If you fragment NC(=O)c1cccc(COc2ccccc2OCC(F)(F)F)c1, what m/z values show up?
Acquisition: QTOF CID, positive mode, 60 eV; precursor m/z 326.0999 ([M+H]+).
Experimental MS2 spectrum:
> 134.0607,56
> 133.0536,4
> 121.0284,2
> 118.0428,3
> 116.0496,15
> 107.0493,6
> 106.0656,100
> 105.0578,7
> 104.0500,9
> 92.0627,13
> 92.0503,8
> 91.0545,51
> 90.0467,12
> 89.0390,14
> 80.0503,8
> 79.0546,57
> 78.0340,17
> 77.0389,58
